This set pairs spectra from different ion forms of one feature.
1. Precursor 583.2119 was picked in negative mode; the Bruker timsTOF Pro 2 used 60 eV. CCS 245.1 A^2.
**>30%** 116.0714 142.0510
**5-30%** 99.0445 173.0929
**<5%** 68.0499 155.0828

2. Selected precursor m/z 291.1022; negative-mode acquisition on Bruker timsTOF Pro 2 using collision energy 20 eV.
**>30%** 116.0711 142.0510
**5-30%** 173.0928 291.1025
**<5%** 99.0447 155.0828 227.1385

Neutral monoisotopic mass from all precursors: 292.1096 from 583.2119 as [2M-H]-, 292.1095 from 291.1022 as [M-H]-.
- Provide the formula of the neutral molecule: C11H20N2O5S
- Fragment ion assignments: from the [2M-H]- precursor, 173.0929 C7H13N2O3-; 155.0828 C7H11N2O2-; 142.0510 C6H8NO3-; 116.0714 C5H10NO2-; 99.0445 C5H7O2-
- Structure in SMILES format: CC(C)C(NC(=O)N(C)C1CCS(=O)(=O)C1)C(=O)O
- Putative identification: (2R)-2-{[(1,1-dioxo-1lambda6-thiolan-3-yl)(methyl)carbamoyl]amino}-3-methylbutanoic acid
